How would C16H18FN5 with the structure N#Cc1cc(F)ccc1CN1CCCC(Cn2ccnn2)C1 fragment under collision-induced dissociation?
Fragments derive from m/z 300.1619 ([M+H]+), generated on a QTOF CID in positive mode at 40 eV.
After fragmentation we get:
m=98.0967 i=6 "C6H12N+";
m=107.0296 i=4 "C7H4F+";
m=134.0402 i=100 "C8H5FN+";
m=149.0527 i=5 "C8H6FN2+";
m=175.0670 i=6 "C10H8FN2+";
m=177.0824 i=8 "C10H10FN2+";
m=189.0825 i=7 "C11H10FN2+"
Collision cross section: 166.8
